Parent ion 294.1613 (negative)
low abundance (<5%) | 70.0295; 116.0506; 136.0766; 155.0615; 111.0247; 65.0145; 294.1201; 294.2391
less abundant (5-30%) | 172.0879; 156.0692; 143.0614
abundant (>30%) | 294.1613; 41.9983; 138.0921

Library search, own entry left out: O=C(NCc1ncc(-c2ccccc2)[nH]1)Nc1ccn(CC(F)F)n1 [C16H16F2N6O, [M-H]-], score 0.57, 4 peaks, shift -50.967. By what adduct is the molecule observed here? [M-H]-. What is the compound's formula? C18H21N3O. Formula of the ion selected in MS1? C18H20N3O-. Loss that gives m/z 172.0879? C8H10O. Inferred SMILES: O=C(NCc1ccc(-c2cnc[nH]2)cc1)C1CC12CCCC2. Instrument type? Orbitrap ID-X, MSn scans merged into one pseudo-MS2. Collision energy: NCE 20/40/45/60 merged.
